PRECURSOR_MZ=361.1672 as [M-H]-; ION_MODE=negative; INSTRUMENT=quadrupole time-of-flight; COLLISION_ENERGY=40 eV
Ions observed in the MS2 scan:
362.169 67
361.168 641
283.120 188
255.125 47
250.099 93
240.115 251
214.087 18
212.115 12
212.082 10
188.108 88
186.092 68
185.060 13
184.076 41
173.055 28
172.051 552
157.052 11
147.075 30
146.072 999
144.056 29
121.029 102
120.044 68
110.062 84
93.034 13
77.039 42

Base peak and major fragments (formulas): 283.120 C15H15N4O2-, 240.115 C14H14N3O-, 188.108 C12H14NO-, 186.092 C12H12NO-, 172.051 C9H6N3O-, 146.072 C8H8N3-, 121.029 C7H5O2-, 110.062 C6H8NO-. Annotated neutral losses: C6H6 (benzene) to 283.120. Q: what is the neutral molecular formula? C21H22N4O2. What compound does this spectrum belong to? 1-benzoyl-N-{2-methylimidazo[1,2-a]pyridin-6-yl}piperidine-2-carboxamide. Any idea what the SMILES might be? Cc1cn2cc(NC(=O)C3CCCCN3C(=O)c3ccccc3)ccc2n1.
